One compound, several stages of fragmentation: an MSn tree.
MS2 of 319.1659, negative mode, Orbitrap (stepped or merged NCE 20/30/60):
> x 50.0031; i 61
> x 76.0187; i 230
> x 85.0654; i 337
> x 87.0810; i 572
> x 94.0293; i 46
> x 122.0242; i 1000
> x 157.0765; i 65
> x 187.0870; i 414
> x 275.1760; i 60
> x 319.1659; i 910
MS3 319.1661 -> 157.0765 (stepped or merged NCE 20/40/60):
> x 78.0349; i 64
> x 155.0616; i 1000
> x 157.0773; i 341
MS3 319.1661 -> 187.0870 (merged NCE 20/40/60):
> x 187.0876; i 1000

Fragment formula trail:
C17H23N2O4- -(C7H14O4)-> C10H9N2-
C17H23N2O4- -(C6H12O3)-> C11H11N2O-
adduct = [M-H]-
formula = C17H24N2O4
smiles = c1(C(=O)O)ccc(C(=O)N2CCC(OCCC(C)C)CC2)nc1
